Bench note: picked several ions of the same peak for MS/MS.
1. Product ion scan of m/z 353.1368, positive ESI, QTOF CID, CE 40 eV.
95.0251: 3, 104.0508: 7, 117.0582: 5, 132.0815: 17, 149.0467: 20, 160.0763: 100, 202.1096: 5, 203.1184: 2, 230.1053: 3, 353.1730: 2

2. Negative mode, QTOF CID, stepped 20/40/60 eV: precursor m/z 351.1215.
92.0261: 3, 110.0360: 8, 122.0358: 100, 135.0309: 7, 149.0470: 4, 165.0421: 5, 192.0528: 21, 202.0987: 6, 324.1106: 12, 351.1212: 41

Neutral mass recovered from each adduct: 352.1295 from 353.1368 as [M+H]+, 352.1288 from 351.1215 as [M-H]-.
{"formula": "C17H16N6O3", "fragments": "from the [M-H]- precursor, 324.1106 C16H14N5O3-; 192.0528 C7H6N5O2-; 149.0470 C6H5N4O-; 135.0309 C5H3N4O-", "name": "N-(5-oxo-1-phenylpyrrolidin-3-yl)-2-{4-oxo-4H,5H-pyrazolo[1,5-d][1,2,4]triazin-5-yl}acetamide", "smiles": "O=C(Cn1ncn2nccc2c1=O)NC1CC(=O)N(c2ccccc2)C1"}
